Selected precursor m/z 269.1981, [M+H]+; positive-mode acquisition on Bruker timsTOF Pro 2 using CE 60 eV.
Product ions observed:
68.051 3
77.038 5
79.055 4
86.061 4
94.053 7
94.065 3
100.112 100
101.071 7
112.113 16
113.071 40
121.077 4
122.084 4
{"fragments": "113.071 C5H9N2O+; 112.113 C7H14N+; 100.112 C6H14N+", "formula": "C13H24N4O2", "smiles": "c1(C(C)C)nnc(CNC(C)(CC(C)C)C(N)=O)o1"}
